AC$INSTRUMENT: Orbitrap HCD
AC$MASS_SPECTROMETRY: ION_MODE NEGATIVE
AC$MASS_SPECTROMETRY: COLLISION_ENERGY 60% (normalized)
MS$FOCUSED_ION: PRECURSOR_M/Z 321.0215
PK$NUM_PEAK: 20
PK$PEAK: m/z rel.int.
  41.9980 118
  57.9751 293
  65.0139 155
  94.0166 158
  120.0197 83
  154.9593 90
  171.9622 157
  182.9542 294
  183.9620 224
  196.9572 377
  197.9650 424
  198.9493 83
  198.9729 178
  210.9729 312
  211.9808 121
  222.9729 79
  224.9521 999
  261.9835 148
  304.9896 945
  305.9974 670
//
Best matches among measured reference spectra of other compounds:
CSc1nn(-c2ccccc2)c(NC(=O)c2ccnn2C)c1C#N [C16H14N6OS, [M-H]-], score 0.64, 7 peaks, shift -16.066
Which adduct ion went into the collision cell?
[M-H]-
What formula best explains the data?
C13H11ClN4O2S
Give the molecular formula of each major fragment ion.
305.9974 C12H7ClN4O2S-; 304.9896 C12H6ClN4O2S-; 224.9521 C8H2ClN2O2S-
From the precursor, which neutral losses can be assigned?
CH3 (a methyl radical) to 305.9974
Proposed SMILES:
COc1ccc(Cl)c2sc(NC(=O)c3ccnn3C)nc12
